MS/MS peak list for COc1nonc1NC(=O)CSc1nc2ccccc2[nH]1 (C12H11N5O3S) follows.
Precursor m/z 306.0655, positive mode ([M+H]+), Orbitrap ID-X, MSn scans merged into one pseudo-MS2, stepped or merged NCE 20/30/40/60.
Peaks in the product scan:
idx,m/z,Int.,Ion
1,44.9793,6,CHS+
2,65.0385,11,
3,92.0494,16,
4,119.0603,65,C7H7N2+
5,122.0058,16,
6,149.0166,19,C7H5N2S+
7,150.0244,2,C7H6N2S+
8,163.0323,67,C8H7N2S+
9,191.0272,100,C9H7N2OS+
10,306.0652,19,C12H12N5O3S+
